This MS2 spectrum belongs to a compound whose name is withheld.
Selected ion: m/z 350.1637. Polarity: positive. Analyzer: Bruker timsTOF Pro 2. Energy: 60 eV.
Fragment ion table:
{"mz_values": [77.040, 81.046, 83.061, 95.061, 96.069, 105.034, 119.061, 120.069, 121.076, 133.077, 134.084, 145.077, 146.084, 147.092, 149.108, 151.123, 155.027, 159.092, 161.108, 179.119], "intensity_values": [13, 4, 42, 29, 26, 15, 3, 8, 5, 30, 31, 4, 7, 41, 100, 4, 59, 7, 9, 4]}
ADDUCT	[M+H]+
FORMULA	C18H24ClN3O2
SMILES	COc1ccc(CNC(c2nccn2C)C2CCOCC2)cc1Cl
